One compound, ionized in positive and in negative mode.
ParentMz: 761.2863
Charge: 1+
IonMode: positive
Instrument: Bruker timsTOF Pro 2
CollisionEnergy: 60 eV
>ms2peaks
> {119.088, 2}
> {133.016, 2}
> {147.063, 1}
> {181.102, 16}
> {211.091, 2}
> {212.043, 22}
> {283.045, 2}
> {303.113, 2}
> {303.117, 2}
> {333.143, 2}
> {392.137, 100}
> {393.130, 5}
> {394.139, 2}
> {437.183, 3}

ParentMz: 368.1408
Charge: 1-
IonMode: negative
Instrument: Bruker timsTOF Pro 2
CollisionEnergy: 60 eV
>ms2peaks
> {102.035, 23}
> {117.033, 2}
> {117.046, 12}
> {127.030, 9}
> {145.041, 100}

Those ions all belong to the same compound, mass 369.1485 from 761.2863 as [2M+Na]+, 369.1481 from 368.1408 as [M-H]-.
Question: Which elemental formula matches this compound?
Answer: C23H19N3O2
Question: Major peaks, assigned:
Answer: from the [2M+Na]+ precursor, 392.137 C23H19N3NaO2+; 212.043 C9H7N3NaO2+; 181.102 C14H13+
Question: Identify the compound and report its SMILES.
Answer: CC(NC(=O)c1n[nH]c(=O)c2ccccc12)(c1ccccc1)c1ccccc1
